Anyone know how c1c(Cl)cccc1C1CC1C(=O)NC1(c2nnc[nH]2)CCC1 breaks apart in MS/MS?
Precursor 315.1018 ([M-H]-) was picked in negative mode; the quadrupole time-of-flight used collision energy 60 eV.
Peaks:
68.0258 : 15 <C2H2N3->, 92.0255 : 16 <C4H2N3->, 93.0207 : 35 <C3HN4->, 94.0413 : 3 <C4H4N3->, 95.0247 : 4, 105.0330 : 19 <C7H5O->, 109.0518 : 19 <C4H5N4->, 120.0569 : 100 <C6H6N3->, 149.0460 : 9 <C6H5N4O->, 161.0470 : 4 <C7H5N4O->, 271.0392 : 3 <C13H8ClN4O->
CCS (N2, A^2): 184.1
